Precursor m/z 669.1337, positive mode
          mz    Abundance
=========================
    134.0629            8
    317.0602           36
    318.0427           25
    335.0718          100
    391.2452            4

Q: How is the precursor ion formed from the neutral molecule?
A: [2M+H]+
Q: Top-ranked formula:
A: C15H14N2O5S
Q: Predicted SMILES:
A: N(Cc1cccc(C(N)=O)c1)S(=O)(=O)c1ccc(C(=O)O)cc1
Q: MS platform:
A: Bruker timsTOF Pro 2
Q: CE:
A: 20 eV
Q: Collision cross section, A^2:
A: 250.1
